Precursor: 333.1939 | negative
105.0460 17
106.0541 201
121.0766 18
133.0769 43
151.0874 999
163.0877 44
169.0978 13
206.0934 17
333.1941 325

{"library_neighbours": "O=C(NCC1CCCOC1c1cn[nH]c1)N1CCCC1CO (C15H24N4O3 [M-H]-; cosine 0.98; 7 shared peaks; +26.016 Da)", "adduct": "[M-H]-", "formula": "C17H26N4O3", "precursor_ion": "C17H25N4O3-", "fragments": "163.0877 C9H11N2O-; 151.0874 C8H11N2O-; 133.0769 C8H9N2-; 106.0541 C6H6N2-", "smiles": "O=C(NCC1CCCOC1c1cn[nH]c1)N1CCC2CCC(O)C21", "instrument": "Bruker timsTOF Pro 2", "collision_energy": "20/40/60 eV combined", "ccs": "180.8"}
